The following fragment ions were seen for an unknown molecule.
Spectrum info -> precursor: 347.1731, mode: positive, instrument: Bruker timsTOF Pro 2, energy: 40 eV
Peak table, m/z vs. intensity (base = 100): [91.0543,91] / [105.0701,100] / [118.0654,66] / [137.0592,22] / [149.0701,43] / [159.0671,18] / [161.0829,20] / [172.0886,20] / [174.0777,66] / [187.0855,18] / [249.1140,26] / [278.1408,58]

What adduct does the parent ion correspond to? [M+H]+
Monoisotopic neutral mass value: 346.1654
Molecular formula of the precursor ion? C18H19N8+
Which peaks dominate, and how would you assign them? 118.0654 C8H8N+; 105.0701 C8H9+; 91.0543 C7H7+
Looking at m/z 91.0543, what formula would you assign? C7H7+
m/z 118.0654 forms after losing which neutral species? C10H11N7
What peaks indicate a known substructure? 91.0543 = benzyl/tropylium
What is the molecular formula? C18H18N8
Double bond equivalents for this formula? 14
Functional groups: aniline nitrogen; benzene ring
Structure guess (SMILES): c1ncn(Cc2ccc(CNc3ccc4nnc(C5CC5)n4n3)cc2)n1
